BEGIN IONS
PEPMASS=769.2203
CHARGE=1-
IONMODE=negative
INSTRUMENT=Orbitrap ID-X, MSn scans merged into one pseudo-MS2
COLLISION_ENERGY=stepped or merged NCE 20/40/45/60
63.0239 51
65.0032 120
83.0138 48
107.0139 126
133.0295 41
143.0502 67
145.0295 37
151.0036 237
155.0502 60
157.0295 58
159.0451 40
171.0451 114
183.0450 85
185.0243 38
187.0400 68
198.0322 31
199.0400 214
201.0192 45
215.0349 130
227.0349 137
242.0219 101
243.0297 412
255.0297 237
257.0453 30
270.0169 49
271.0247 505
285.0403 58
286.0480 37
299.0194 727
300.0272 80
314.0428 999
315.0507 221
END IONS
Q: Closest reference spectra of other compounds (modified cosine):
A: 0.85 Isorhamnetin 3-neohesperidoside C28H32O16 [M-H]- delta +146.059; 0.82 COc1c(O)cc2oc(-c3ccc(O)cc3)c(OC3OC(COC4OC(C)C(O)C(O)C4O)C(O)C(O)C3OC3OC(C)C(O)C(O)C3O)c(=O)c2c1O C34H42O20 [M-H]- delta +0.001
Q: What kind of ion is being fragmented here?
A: [M-H]-
Q: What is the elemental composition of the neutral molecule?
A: C34H42O20
Q: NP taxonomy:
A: Shikimates and Phenylpropanoids / Flavonoids / Flavonols
Q: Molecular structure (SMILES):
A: COc1cc(-c2oc3cc(O)cc(O)c3c(=O)c2OC2OC(COC3OC(C)C(O)C(O)C3O)C(O)C(O)C2OC2OC(C)C(O)C(O)C2O)ccc1O
Q: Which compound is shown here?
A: Typhaneoside
Q: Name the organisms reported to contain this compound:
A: Calendula officinalis
